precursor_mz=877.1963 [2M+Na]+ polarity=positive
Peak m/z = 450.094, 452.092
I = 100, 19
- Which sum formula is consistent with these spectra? C21H21N3O3S2
- Instrument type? Bruker timsTOF Pro 2
- Energy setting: 20 eV
- Collision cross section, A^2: 275.8
